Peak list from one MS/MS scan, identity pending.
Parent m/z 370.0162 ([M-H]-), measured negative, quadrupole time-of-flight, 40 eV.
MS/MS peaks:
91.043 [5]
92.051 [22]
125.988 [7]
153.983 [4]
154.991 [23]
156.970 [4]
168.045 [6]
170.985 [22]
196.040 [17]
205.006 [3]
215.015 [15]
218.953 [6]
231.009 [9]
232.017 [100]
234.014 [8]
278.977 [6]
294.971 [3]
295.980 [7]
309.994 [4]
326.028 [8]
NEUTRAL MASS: 371.0230
PRECURSOR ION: C15H13ClNO6S-
FRAGMENTS: 326.028 C14H13ClNO4S-; 295.980 C12H7ClNO4S-; 218.953 C7H4ClO4S-; 154.991 C7H4ClO2-; 92.051 C6H6N-
NEUTRAL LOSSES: CO2 (carbon dioxide) to 326.028, C3H6O2 (C3H6O2 (methyl acetate or propionic acid)) to 295.980
FORMULA: C15H14ClNO6S
RDBE: 9
GROUPS: carboxylic acid; methoxy; aniline nitrogen; sulfonamide; benzene ring; aryl chloride
SMILES: COc1cc(S(=O)(=O)Nc2ccccc2C(=O)O)c(OC)cc1Cl
NAME: 2-(4-chloro-2,5-dimethoxybenzenesulfonamido)benzoic acid
